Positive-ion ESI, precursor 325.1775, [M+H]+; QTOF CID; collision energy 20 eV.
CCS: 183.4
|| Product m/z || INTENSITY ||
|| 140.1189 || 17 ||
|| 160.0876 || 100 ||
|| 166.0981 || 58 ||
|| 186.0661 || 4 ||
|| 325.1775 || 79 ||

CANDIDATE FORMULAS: C14H29O6P (+0.1 ppm), C19H23F3O (+0.4 ppm), C17H20N6O (+1.1 ppm), C21H24O3 (-7.2 ppm); 33 CHNOPSFCl formulas within 10 ppm
FORMULA: C17H20N6O
PRECURSOR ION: C17H21N6O+
RDBE: 11
SMILES: CCn1nc(C)c(NC(=O)Nc2ccn(-c3ccccc3)n2)c1C
